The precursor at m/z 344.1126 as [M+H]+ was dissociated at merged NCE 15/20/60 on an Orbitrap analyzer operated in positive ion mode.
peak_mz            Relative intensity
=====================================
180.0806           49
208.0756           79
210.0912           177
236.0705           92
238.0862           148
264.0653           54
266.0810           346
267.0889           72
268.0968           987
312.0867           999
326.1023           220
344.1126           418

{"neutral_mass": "343.1056", "formula": "C18H17NO6", "fragments": "312.0867 C17H14NO5+, 268.0968 C16H14NO3+, 266.0810 C16H12NO3+", "smiles": "C1CCCn2c(-c3cc4c(cc3C(=O)O)OCO4)cc(C(=O)OC)c21"}
